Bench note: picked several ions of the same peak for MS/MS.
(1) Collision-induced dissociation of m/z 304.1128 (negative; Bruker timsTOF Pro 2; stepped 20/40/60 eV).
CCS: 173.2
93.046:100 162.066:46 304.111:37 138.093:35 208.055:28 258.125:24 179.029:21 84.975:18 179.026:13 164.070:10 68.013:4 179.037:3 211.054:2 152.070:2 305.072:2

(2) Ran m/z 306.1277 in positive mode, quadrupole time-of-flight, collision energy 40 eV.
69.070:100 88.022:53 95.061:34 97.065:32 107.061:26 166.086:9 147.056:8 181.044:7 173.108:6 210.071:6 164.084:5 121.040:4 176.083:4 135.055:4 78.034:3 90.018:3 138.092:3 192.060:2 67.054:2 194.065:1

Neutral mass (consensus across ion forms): 305.1201 from 304.1128 as [M-H]-, 305.1204 from 306.1277 as [M+H]+
- What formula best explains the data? C15H19N3O2S
- Key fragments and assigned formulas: from the [M-H]- precursor, 258.125 C14H16N3O2-; 208.055 C9H10N3OS-; 162.066 C8H8N3O-; 138.093 C8H12NO-; 93.046 C5H5N2-
- 2D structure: O=C(Nc1ccccn1)C1CSCN1C(=O)C1CCCC1
